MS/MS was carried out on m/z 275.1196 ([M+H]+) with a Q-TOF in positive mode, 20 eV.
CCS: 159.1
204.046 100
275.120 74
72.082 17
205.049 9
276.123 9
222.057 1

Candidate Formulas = C8H15FN8S (-0.4 ppm), C9H21Cl2FN4 (-1.5 ppm), C15H15FN2O2 (+2.1 ppm), C10H21F2O4P (-8.1 ppm); 24 CHNOPSFCl formulas within 10 ppm
Formula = C15H15FN2O2
Precursor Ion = C15H16FN2O2+
Groups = amide, benzene ring, pyridine, pyrrolidine, aryl fluoride
Smiles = Cc1cc(F)cc2c(=O)c(C(=O)N3CCCC3)c[nH]c12
